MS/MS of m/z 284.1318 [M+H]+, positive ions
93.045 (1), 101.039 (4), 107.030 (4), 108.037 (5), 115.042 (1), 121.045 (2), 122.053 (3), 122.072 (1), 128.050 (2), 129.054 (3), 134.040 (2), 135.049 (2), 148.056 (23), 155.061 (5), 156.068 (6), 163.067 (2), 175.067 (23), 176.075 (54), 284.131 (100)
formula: C15H14FN5
precursor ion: C15H15FN5+
smiles: Cc1ccnc(NCc2ccc(-n3ccnc3)c(F)c2)n1
instrument: Bruker timsTOF Pro 2
collision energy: 20/40/60 eV combined
